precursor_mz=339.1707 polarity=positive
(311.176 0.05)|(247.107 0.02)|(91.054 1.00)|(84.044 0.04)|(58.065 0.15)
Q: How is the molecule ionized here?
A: [M+H]+
Q: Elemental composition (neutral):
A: C20H22N2O3
Q: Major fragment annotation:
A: 311.176 C19H23N2O2+; 91.054 C7H7+; 58.065 C3H8N+
Q: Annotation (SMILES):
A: CCOc1ccc(N2C(=O)CC(N(C)Cc3ccccc3)C2=O)cc1
Q: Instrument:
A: Orbitrap ID-X
Q: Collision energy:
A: NCE 30
